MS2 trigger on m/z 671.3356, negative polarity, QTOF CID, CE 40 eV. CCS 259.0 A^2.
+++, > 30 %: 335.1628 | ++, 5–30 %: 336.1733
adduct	[2M-H]-
neutral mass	336.1699
formula	C18H20N6O
